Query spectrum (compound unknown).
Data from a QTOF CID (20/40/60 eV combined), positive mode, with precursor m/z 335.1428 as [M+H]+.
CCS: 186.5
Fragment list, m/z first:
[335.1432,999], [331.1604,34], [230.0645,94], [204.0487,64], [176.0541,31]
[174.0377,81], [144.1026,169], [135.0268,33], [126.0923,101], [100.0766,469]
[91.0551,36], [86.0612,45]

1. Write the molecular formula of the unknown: C17H22N2O3S
2. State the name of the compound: 1-[4-(2-methyl-1,3-thiazol-4-yl)phenoxy]-3-(morpholin-4-yl)propan-2-ol
3. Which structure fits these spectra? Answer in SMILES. Cc1nc(-c2ccc(OCC(O)CN3CCOCC3)cc2)cs1
